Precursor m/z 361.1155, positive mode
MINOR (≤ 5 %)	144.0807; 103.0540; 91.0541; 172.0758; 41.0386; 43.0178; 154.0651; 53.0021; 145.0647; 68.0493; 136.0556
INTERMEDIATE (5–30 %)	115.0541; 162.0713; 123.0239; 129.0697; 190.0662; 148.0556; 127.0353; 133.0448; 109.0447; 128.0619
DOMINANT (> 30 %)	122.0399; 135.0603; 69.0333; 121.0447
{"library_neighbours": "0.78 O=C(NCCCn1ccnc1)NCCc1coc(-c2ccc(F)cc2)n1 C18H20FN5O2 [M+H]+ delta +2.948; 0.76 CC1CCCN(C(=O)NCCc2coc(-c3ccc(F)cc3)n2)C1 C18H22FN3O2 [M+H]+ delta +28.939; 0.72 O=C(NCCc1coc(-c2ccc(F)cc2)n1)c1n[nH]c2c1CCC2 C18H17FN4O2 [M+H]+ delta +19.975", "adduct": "[M+H]+", "candidate_formulas": "C19H15F3N2O2 (-0.9 ppm), C13H23ClF2N2O3S (-1.0 ppm), C12H24O10S (-2.2 ppm), C11H18Cl2N10 (-3.0 ppm), C16H25ClN2OS2 (-4.1 ppm); 54 CHNOPSFCl formulas within 5 ppm", "formula": "C19H15F3N2O2", "fragments": "190.0662 C11H9FNO+; 162.0713 C10H9FN+; 148.0556 C9H7FN+; 144.0807 C10H10N+; 127.0353 C7H5F2+; 122.0399 C7H5FN+; 121.0447 C8H6F+; 109.0447 C7H6F+", "smiles": "O=C(NCCc1coc(-c2ccc(F)cc2)n1)C(F)(F)c1ccccc1", "instrument": "Orbitrap ID-X", "collision_energy": "60% (normalized)"}
